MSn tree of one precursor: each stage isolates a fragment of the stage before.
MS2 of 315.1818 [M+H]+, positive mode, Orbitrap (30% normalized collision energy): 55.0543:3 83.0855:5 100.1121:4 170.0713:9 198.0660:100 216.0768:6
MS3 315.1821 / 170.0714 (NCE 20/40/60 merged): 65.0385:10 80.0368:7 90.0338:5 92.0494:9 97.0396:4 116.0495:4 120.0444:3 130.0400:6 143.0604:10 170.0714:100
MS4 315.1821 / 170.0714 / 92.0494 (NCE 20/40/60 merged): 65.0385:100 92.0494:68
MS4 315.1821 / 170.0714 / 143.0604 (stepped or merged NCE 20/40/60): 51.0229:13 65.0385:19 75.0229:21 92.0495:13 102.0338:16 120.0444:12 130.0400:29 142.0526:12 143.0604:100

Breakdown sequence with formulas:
C17H23N4O2+, minus C7H15NO2 gives C10H8N3+, minus C4H2N2 gives C6H6N+
C17H23N4O2+, minus C7H15NO2 gives C10H8N3+, minus CHN gives C9H7N2+
FORMULA	C17H22N4O2
SMILES	CCC(C)C(CO)NC(=O)c1cccc(Nc2ncccn2)c1
